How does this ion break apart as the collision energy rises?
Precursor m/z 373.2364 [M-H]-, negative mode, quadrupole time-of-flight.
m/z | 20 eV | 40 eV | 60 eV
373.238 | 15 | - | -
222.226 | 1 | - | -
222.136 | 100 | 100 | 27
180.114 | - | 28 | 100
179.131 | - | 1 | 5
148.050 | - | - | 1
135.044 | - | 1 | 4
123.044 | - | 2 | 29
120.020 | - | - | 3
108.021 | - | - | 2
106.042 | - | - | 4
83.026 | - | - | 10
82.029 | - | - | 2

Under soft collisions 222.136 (C10H16N5O-) leads; under hard collisions 180.114 (C9H14N3O-) leads.
1. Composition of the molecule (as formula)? C19H30N6O2
2. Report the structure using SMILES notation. CN(Cc1cc(=O)[nH]c(N)n1)C1CCN(C(=O)NCC2(C3CC3)CCC2)C1
